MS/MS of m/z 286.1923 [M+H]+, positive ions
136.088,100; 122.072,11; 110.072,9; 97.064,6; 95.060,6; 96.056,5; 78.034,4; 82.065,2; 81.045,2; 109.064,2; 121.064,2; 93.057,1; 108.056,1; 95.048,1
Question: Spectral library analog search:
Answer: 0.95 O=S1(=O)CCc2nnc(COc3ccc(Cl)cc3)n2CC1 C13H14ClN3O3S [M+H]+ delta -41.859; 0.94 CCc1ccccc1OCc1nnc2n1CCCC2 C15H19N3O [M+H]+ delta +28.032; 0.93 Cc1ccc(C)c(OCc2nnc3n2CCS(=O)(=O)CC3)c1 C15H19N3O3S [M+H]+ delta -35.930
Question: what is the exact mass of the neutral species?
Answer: 285.1841
Question: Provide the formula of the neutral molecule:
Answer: C17H23N3O
Question: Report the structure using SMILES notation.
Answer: Cc1ccc(C(C)C)c(OCc2nnc3n2CCCC3)c1
Question: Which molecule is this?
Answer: 3-{[5-methyl-2-(propan-2-yl)phenoxy]methyl}-5H,6H,7H,8H-[1,2,4]triazolo[4,3-a]pyridine
Question: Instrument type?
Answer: Bruker timsTOF Pro 2
Question: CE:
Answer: 60 eV
Question: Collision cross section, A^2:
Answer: 176.2
